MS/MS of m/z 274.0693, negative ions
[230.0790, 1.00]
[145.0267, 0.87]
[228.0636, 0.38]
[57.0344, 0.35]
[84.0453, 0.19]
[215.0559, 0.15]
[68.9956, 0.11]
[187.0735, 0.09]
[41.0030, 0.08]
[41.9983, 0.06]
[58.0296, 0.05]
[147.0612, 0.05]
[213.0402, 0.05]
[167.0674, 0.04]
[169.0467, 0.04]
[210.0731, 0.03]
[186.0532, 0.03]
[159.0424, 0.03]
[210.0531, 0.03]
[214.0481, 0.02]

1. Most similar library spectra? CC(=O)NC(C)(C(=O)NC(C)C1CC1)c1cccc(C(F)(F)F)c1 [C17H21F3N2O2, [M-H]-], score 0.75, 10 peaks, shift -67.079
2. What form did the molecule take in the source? [M-H]-
3. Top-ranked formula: C12H12F3NO3
4. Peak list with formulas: 230.0790 C11H11F3NO-, 228.0636 C11H9F3NO-, 145.0267 C7H4F3-
5. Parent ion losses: CO2 (carbon dioxide) to 230.0790, CH2O2 (formic acid (or H2O + CO)) to 228.0636
6. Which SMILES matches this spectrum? CC(=O)NC(C)(C(=O)O)c1cccc(C(F)(F)F)c1
7. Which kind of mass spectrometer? Orbitrap ID-X, MSn scans merged into one pseudo-MS2
8. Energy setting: merged NCE 15/20/40/60
